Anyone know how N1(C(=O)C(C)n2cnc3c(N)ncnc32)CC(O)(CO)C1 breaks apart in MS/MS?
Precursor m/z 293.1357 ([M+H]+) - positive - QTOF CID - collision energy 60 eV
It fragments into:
162.078 999
148.063 564
145.051 173
136.062 556
135.067 119
130.087 219
119.036 856
92.025 151
Collision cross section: 173.8
